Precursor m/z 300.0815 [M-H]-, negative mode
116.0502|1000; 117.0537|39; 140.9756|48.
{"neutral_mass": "301.0885", "formula": "C15H15N3O2S", "fragments": "140.9756 C4HN2O2S-, 116.0502 C8H6N-", "smiles": "COc1cnc(NC(=O)N2C3CCC2c2ccccc23)s1", "instrument": "Bruker timsTOF Pro 2", "collision_energy": "40 eV", "ccs": "250.7"}
